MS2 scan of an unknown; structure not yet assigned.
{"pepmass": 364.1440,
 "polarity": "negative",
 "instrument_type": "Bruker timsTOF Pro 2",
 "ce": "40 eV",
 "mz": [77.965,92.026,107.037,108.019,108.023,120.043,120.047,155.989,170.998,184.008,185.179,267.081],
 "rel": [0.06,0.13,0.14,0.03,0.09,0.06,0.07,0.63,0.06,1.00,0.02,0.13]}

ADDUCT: [M-H]-
FORMULA: C16H23N5O3S
SMILES: Cn1ncnc1COc1ccc(S(=O)(=O)NCC2CCCNC2)cc1
NAME: 4-[(1-methyl-1H-1,2,4-triazol-5-yl)methoxy]-N-[(piperidin-3-yl)methyl]benzene-1-sulfonamide
